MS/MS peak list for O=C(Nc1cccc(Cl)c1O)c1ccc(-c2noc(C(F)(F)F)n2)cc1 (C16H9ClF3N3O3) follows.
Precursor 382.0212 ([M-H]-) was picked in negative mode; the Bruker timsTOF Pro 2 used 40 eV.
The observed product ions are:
strong (>30%): 136.9963 [C3F3N2O-] 167.9855 [C7H3ClNO2-]
medium (5-30%): 116.0374 140.9984
weak (<5%): 117.0452 [C7H5N2-] 132.0087 [C7H2NO2-] 382.0215 [C16H8ClF3N3O3-]
